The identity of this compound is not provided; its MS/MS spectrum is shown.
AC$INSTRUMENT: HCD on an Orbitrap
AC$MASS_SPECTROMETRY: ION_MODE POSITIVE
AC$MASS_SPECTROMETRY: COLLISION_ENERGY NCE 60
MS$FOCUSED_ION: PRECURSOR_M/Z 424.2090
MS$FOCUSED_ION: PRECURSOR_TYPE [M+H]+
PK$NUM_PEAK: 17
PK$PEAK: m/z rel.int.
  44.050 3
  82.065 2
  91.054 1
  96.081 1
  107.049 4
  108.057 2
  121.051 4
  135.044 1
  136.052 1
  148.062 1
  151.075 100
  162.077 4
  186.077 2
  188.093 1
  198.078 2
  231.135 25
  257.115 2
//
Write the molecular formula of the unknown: C21H25N7O3. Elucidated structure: COc1ccc(CNC(=O)N2CC3CN(c4ccc5nncn5n4)CC3C2)cc1OC.
